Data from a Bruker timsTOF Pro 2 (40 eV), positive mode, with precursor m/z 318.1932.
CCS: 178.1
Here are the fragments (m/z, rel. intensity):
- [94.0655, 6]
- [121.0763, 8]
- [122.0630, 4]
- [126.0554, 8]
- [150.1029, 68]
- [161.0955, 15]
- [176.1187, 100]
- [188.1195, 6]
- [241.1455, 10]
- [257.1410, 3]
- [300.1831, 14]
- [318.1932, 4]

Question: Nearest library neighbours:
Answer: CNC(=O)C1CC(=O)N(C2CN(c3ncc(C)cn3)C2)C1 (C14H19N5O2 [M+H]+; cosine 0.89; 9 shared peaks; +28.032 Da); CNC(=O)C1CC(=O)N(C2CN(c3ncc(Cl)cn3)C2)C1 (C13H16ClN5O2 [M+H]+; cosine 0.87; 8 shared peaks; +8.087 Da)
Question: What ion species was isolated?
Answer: [M+H]+
Question: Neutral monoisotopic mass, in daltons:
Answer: 317.1852
Question: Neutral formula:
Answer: C16H23N5O2
Question: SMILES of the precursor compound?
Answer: CCc1cc(C)nc(N2CC(N3CC(C(=O)NC)CC3=O)C2)n1
